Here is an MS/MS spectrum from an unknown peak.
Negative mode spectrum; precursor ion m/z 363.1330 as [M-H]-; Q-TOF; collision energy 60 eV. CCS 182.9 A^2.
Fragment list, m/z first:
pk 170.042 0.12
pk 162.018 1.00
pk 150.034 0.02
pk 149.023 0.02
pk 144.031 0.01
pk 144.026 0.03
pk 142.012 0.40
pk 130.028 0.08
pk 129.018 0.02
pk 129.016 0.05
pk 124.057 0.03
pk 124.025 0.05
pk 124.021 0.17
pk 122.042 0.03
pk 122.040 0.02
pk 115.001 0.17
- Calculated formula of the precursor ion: C19H18F3N2O2-
- Assignment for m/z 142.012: C6H2F2NO-
- Neutral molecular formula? C19H19F3N2O2
- Degree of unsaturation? 10
- Can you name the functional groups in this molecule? amide, benzene ring, pyridine, trifluoromethyl
- Which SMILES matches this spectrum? CC(C(=O)NC1CCCc2ccccc21)n1cc(C(F)(F)F)ccc1=O
- What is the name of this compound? 2-[2-oxo-5-(trifluoromethyl)-1,2-dihydropyridin-1-yl]-N-(1,2,3,4-tetrahydronaphthalen-1-yl)propanamide
